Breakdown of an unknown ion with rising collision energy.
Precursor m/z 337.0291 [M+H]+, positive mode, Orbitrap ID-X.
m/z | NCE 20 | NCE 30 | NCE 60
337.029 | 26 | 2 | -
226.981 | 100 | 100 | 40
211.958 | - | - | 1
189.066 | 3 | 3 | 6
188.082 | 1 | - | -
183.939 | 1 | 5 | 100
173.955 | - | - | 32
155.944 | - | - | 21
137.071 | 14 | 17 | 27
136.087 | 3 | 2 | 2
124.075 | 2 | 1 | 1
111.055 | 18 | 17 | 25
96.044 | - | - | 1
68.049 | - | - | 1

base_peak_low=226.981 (C8H8BrN2O+); base_peak_high=183.939 (C6H3BrNO+)
1. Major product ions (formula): 226.981 C8H8BrN2O+, 183.939 C6H3BrNO+, 155.944 C5H3BrN+, 137.071 C7H9N2O+, 111.055 C5H7N2O+
2. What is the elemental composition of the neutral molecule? C13H13BrN4O2
3. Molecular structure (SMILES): Cc1ccc(=O)n(CCNC(=O)c2cncc(Br)c2)n1
